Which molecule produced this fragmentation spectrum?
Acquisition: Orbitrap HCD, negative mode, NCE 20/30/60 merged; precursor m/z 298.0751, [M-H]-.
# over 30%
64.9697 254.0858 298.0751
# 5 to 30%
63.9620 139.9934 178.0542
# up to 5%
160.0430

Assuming [M-H]-, subtracting the adduct gives 298.0751 + 1.0073 = 299.0824 Da for the neutral.
Neutral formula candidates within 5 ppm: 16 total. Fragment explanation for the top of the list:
C15H14N3O2P 0.0 ppm, 62%
C11H19F2NO2S2 -0.5 ppm, 90%
C13H17NO5S -1.2 ppm, 100%
In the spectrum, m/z 178.0542 is attributed to C6H12NO3S- from C13H17NO5S, which C11H19F2NO2S2 cannot reproduce.
C13H17NO5S accounts for the largest share of fragment intensity and is selected (-1.2 ppm, RDBE 6).
Main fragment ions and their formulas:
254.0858 C12H16NO3S-, loss of carbon dioxide (CO2)
178.0542 C6H12NO3S-, loss of C7H4O2
139.9934 C6H4O2S-, loss of C7H12NO3
64.9697 HO2S-, loss of C13H15NO3
63.9620 O2S-, loss of C13H16NO3
Interpreted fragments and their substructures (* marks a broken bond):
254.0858 *c1ccc(S(=O)(=O)NCC2CCOCC2)cc1
178.0542 *S(=O)(=O)NCC1CCOCC1
139.9934 *c1ccc(S(*)(=O)=O)cc1
The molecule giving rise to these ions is O=C(O)c1ccc(S(=O)(=O)NCC2CCOCC2)cc1 (C13H17NO5S).
